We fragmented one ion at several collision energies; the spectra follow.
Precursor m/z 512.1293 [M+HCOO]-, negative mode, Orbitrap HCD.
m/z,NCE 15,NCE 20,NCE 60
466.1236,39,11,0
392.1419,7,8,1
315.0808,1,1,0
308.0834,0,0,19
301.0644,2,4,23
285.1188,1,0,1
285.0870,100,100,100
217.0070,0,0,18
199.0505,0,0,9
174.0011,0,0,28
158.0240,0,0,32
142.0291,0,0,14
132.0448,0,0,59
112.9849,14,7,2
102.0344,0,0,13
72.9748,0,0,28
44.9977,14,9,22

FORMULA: C24H22FN3O4S
SMILES: O=C(CSc1nc2c(oc3ccccc32)c(=O)n1CC1CCCO1)NCc1ccc(F)cc1
